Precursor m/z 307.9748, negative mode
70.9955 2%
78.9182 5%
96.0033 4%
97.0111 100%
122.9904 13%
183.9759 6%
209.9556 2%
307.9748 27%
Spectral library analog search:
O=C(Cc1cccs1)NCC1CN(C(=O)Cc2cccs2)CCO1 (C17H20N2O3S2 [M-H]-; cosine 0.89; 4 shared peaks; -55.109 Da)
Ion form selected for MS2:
[M-H]-
Monoisotopic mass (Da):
308.9823
Formula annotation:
C13H12BrNOS
Which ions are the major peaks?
183.9759 C7H7BrN-; 122.9904 C6H3OS-; 97.0111 C5H5S-; 96.0033 C5H4S-; 78.9182 Br-
What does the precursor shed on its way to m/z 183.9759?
C6H4OS
Characteristic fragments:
78.9182 = bromide
Structural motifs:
amide; benzene ring; thiophene; aryl bromide
In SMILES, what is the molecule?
Cc1cc(NC(=O)Cc2cccs2)ccc1Br
MS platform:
Orbitrap ID-X
Energy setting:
NCE 30%
